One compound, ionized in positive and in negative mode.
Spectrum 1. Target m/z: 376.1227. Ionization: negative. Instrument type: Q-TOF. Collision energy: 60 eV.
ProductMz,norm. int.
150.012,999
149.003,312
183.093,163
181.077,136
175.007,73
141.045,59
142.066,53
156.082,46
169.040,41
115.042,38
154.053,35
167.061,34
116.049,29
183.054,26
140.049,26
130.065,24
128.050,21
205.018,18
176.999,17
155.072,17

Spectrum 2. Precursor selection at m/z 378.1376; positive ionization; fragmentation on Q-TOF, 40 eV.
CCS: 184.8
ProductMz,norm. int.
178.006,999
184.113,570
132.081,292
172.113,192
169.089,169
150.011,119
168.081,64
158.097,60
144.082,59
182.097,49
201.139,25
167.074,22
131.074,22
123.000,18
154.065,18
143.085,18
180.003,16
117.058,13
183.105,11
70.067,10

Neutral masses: 377.1300 from 376.1227 as [M-H]-, 377.1303 from 378.1376 as [M+H]+.
{"formula": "C22H20ClN3O", "fragments": "from the [M-H]- precursor, 183.093 C12H11N2-; 181.077 C12H9N2-; 175.007 C9H4ClN2-; 150.012 C8H5ClN-; 149.003 C8H4ClN-", "smiles": "Cn1cc(C2CCN(C(=O)c3[nH]c4ccccc4c3Cl)C2)c2ccccc21"}
